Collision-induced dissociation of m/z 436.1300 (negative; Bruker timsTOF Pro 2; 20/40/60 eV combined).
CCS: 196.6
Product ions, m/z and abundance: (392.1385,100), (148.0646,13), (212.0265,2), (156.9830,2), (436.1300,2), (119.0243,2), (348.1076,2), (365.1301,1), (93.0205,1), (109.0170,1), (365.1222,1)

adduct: [M+HCOO]-
candidate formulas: C17H21N5O4S (+1.0 ppm), C13H20F2N7O3P (-3.9 ppm), C9H19F6N5O5 (+7.1 ppm), C11H21ClF3N7O3 (-7.3 ppm); 123 CHNOPSFCl formulas within 10 ppm
formula: C17H21N5O4S
precursor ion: C18H22N5O6S-
fragments: 392.1385 C17H22N5O4S-
groups: sulfonamide; pyridine; morpholine; pyrazole
smiles: CCc1noc2ncc(S(=O)(=O)N3CCOC(c4cnn(CC)c4)C3)cc12
